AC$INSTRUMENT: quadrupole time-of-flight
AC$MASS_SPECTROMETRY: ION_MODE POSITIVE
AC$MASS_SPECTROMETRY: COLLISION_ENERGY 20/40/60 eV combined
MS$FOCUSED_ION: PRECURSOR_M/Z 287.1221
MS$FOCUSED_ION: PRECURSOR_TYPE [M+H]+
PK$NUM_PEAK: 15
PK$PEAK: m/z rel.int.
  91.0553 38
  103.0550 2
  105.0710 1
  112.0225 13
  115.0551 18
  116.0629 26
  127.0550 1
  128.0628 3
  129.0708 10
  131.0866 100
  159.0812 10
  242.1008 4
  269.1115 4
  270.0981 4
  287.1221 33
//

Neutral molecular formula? C16H18N2OS
Connectivity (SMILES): Cc1cccc(C2(C(=O)NCc3csc(C)n3)CC2)c1
